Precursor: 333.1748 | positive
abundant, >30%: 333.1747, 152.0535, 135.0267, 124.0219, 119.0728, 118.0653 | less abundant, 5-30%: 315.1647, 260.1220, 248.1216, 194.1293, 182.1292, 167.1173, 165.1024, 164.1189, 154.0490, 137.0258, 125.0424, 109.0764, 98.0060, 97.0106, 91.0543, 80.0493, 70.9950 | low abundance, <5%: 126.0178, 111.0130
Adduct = [M+H]+
Formula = C17H24N4OS
Rdbe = 8
Smiles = CCn1ccnc1C1OCCC1NCc1cnc(C2CCC2)s1
Instrument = Bruker timsTOF Pro 2
Collision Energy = stepped 20/40/60 eV
Ccs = 178.1
